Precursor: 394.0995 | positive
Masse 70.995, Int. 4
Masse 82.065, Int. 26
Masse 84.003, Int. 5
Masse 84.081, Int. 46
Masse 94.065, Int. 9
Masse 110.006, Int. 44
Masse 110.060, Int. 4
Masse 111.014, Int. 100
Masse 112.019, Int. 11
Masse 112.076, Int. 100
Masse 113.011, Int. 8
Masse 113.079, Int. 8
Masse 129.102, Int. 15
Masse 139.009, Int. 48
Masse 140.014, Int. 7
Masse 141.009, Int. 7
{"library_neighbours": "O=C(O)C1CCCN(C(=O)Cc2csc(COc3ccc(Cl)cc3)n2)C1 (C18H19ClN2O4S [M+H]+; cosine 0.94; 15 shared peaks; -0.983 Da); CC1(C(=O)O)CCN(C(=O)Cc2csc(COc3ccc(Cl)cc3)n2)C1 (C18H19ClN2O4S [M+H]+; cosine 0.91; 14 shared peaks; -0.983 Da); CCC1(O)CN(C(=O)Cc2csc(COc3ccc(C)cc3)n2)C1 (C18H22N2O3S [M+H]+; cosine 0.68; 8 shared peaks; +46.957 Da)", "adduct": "[M+H]+", "formula": "C18H20ClN3O3S", "smiles": "NC(=O)C1CCN(C(=O)Cc2csc(COc3ccc(Cl)cc3)n2)CC1", "instrument": "Bruker timsTOF Pro 2", "collision_energy": "60 eV", "ccs": "189.5"}
